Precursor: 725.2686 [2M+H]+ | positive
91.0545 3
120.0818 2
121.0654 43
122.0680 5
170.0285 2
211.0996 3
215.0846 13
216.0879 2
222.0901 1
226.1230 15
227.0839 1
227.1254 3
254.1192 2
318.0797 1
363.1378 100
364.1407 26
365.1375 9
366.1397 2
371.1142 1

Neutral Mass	362.1300
Formula	C18H22N2O4S
Fragments	226.1230 C15H16NO+; 215.0846 C9H15N2O2S+; 121.0654 C8H9O+; 91.0545 C7H7+
Smiles	COc1ccccc1CC(=O)Nc1cc(S(=O)(=O)N(C)C)ccc1C
Instrument	Bruker timsTOF Pro 2
Collision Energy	20/40/60 eV combined
Ccs	258.2
